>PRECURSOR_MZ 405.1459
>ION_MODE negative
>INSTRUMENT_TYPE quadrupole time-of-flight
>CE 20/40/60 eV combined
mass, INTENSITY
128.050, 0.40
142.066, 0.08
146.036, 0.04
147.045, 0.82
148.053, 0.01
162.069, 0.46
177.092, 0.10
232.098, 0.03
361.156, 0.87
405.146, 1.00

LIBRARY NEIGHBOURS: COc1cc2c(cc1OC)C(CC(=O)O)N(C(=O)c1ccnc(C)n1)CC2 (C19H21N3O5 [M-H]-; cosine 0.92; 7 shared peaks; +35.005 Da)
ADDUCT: [M-H]-
FORMULA: C23H22N2O5
FRAGMENTS: 361.156 C22H21N2O3-, 162.069 C10H10O2-, 147.045 C9H7O2-
NEUTRAL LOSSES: CO2 (carbon dioxide) to 361.156
SMILES: COc1cc2c(cc1OC)C(CC(=O)O)N(C(=O)c1cccc3cccnc13)CC2
NAME: 2-[6,7-dimethoxy-2-(quinoline-8-carbonyl)-1,2,3,4-tetrahydroisoquinolin-1-yl]acetic acid
